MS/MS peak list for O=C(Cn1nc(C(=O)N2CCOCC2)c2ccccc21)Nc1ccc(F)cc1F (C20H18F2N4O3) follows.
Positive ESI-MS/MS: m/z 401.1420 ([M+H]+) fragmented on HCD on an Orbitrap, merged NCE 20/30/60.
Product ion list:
strong (>30%): 142.046 145.039 163.050 314.073 332.084 401.142
medium (5-30%): 127.035 129.045 131.060
weak (<5%): 128.030 168.026 185.035 256.068
